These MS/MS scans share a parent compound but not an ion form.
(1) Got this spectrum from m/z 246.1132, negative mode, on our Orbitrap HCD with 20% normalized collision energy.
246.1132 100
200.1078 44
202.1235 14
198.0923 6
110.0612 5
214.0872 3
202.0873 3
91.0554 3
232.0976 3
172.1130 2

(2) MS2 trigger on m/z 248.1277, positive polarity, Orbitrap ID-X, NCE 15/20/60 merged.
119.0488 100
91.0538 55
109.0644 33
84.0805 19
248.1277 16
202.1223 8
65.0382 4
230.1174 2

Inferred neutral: 247.1205 from 246.1132 as [M-H]-; 247.1204 from 248.1277 as [M+H]+
{"formula": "C14H17NO3", "fragments": "from the [M+H]+ precursor, 202.1223 C13H16NO+; 119.0488 C8H7O+; 91.0538 C7H7+; 84.0805 C5H10N+; 65.0382 C5H5+", "smiles": "Cc1cccc(C(=O)N2CCCCC2C(=O)O)c1", "name": "1-(3-METHYLBENZOYL)PIPERIDINE-2-CARBOXYLIC ACID"}
